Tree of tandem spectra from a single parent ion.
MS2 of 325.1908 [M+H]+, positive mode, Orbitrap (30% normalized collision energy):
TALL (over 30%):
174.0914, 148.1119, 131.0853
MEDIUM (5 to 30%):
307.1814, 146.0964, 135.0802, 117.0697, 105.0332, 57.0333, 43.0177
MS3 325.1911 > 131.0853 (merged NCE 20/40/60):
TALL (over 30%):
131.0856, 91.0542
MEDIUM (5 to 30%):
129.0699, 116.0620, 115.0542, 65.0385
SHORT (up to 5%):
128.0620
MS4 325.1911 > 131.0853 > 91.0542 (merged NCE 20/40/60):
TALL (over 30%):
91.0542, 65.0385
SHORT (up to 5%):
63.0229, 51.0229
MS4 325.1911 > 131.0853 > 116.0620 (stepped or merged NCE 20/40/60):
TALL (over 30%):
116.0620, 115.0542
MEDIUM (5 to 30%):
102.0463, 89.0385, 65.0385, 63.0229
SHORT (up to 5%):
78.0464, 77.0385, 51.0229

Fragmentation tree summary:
C20H25N2O2+ -(C10H14N2O2)-> C10H11+ -(C3H4)-> C7H7+
C20H25N2O2+ -(C10H14N2O2)-> C10H11+ -(CH3)-> C9H8+
Q: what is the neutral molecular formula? C20H24N2O2
Deduced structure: CC(O)c1ccc(CNC(=O)N2CCC(c3ccccc3)C2)cc1
